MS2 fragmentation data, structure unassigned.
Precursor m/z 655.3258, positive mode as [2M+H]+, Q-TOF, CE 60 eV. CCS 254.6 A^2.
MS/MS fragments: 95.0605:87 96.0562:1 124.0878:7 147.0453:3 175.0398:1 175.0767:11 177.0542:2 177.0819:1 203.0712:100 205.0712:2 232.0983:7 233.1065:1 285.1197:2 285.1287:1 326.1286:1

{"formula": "C18H21N3O3", "smiles": "CCOc1ccc2c(c1)C=C(C(=O)N(C)Cc1cnn(C)c1)CO2"}
